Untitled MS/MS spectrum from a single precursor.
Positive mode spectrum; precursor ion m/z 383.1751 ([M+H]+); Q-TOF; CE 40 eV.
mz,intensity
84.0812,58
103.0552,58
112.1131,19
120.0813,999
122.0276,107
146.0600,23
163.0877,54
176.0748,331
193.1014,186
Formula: C17H26N4O4S
Smiles: C(Cc1ccccc1)(NC(N)=O)C(=O)NC1CCN(S(=O)(=O)CC)CC1
